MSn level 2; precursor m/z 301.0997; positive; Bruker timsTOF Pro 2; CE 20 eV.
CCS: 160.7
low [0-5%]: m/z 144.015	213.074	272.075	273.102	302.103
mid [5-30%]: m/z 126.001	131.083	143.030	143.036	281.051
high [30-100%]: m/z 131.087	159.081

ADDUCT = [M+H-H2O]+
FORMULA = C16H18N2O3S
GROUPS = carboxylic acid, amide, benzene ring, thiazole
SMILES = Cc1ccc(CC(CNC(=O)c2scnc2C)C(=O)O)cc1
NAME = 3-[(4-methyl-1,3-thiazol-5-yl)formamido]-2-[(4-methylphenyl)methyl]propanoic acid
